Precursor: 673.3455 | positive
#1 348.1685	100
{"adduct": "[2M+Na]+", "neutral_mass": "325.1790", "formula": "C19H23N3O2", "precursor_ion": "C38H46N6NaO4+", "fragments": "348.1685 C19H23N3NaO2+", "rdbe": "10", "instrument": "Bruker timsTOF Pro 2", "collision_energy": "60 eV", "ccs": "258.2"}
